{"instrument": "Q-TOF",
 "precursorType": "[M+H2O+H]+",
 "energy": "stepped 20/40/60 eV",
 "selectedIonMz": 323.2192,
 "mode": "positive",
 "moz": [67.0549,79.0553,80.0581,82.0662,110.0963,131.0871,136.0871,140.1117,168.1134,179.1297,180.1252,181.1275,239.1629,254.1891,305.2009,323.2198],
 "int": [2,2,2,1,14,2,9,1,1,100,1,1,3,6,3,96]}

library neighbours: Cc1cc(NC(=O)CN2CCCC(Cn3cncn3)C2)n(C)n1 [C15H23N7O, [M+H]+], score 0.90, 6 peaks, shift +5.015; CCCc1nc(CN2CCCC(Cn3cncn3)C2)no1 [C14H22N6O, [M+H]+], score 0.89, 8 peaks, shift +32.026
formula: C15H24N6O
smiles: CC(C)(C)c1nnc(CN2CCCC(Cn3cncn3)C2)o1
name: 1-[(5-tert-butyl-1,3,4-oxadiazol-2-yl)methyl]-3-[(1H-1,2,4-triazol-1-yl)methyl]piperidine
